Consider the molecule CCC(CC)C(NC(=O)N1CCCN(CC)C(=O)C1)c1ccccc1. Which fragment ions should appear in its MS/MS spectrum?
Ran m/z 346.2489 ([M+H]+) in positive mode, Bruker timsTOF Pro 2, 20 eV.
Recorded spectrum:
strong, over 30%:
143.118, 186.124, 105.070, 119.086, 91.055, 161.133
medium, 5 to 30%:
115.123
weak, up to 5%:
141.103
Collision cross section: 195.1
